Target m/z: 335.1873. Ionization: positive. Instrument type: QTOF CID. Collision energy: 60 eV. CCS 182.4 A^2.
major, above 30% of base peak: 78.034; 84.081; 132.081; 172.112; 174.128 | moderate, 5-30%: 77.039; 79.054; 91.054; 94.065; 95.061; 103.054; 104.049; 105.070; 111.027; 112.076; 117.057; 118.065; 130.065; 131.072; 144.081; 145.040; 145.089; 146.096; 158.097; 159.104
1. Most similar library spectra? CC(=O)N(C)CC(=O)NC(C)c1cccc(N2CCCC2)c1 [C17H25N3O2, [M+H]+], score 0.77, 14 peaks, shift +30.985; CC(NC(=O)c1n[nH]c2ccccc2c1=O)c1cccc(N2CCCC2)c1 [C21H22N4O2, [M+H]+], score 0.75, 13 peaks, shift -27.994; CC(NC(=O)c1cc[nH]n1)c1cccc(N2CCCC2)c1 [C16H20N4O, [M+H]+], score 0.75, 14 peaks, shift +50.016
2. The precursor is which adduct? [M+H]+
3. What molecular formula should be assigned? C20H22N4O
4. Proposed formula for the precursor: C20H23N4O+
5. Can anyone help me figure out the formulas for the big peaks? 174.128 C12H16N+, 172.112 C12H14N+, 132.081 C9H10N+
6. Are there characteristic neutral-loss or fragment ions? 77.039 = phenyl
7. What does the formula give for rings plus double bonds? 12
8. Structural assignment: CC(Nc1cc(=O)n2ccccc2n1)c1cccc(N2CCCC2)c1
